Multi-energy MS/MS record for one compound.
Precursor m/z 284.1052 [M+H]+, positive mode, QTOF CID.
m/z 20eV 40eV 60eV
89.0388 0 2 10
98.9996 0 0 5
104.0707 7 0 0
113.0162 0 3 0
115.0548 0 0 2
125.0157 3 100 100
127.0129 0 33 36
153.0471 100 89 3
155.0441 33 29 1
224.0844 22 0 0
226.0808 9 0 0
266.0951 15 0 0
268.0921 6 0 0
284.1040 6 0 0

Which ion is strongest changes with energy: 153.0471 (C9H10Cl+) at the low end, 125.0157 (C7H6Cl+) at the high end.
1. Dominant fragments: 266.0951 C14H17ClNO2+, 224.0844 C12H15ClNO+, 153.0471 C9H10Cl+, 125.0157 C7H6Cl+
2. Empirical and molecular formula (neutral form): C14H18ClNO3
3. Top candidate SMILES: CC(CC(=O)O)NC(=O)C(C)(C)c1cccc(Cl)c1
